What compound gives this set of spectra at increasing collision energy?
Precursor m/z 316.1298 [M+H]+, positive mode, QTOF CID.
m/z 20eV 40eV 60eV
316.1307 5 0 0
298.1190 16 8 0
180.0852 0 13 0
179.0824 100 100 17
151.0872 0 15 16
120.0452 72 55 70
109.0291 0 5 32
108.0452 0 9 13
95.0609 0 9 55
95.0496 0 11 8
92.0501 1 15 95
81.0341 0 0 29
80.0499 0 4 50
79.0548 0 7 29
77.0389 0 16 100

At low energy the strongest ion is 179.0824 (C9H11N2O2+), but at high energy 77.0389 (C6H5+) outgrows it.
Q: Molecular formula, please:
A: C16H17N3O4
Q: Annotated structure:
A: CCc1n[nH]c(=O)c(C(=O)Nc2ccc(C(=O)O)cc2)c1CC
